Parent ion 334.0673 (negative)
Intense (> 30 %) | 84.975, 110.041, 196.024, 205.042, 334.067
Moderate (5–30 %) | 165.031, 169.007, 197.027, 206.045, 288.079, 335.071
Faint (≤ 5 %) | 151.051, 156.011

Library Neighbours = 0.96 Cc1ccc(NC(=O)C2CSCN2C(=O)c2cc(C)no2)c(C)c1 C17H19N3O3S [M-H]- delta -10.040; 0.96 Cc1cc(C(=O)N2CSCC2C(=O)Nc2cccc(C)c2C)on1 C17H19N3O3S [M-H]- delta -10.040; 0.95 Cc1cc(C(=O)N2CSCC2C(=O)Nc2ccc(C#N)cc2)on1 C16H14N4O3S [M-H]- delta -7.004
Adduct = [M-H]-
Neutral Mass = 335.0740
Formula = C15H14FN3O3S
Fragments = 288.079 C14H11FN3O3-; 205.042 C10H6FN2O2-; 196.024 C9H7FNOS-; 110.041 C6H5FN-; 84.975 C3HOS-
Smiles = Cc1cc(C(=O)N2CSCC2C(=O)Nc2cccc(F)c2)on1
Instrument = Bruker timsTOF Pro 2
Collision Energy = 20/40/60 eV combined
Ccs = 173.8
